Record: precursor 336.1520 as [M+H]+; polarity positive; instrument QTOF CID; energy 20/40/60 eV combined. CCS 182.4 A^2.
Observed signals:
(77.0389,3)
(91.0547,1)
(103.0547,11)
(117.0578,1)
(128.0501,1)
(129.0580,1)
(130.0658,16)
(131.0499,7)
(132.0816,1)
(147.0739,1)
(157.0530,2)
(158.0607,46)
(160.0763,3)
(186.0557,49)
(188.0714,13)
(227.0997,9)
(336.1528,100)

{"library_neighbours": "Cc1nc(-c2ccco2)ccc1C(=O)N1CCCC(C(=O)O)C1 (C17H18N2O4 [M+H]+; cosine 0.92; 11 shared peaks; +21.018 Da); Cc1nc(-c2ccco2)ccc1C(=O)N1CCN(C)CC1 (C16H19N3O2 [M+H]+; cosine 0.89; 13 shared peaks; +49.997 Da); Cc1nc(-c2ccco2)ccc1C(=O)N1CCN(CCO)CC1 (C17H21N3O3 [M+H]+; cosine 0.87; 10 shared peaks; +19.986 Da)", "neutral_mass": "335.1445", "formula": "C17H19F2N3O2", "precursor_ion": "C17H20F2N3O2+", "fragments": "188.0714 C11H10NO2+, 186.0557 C11H8NO2+, 77.0389 C6H5+", "rdbe": "9", "smiles": "c1cc(-c2ccco2)nc(C)c1C(=O)N1CCN(CC(F)F)CC1"}
